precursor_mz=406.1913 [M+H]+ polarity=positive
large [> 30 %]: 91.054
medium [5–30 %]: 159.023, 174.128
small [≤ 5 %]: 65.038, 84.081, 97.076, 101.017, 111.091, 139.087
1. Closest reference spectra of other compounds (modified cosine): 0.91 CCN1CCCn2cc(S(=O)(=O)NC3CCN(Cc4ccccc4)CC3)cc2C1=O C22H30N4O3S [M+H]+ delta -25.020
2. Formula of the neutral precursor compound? C19H27N5O3S
3. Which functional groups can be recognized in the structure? amide; tertiary amine; sulfonamide; benzene ring; piperidine; imidazole
4. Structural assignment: Cc1nc(S(=O)(=O)NCC(=O)NC2CCCN(Cc3ccccc3)C2)cn1C
5. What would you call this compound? N-(1-benzylpiperidin-3-yl)-2-(1,2-dimethyl-1H-imidazole-4-sulfonamido)acetamide
6. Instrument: Bruker timsTOF Pro 2
7. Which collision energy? 60 eV
8. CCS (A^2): 194.2
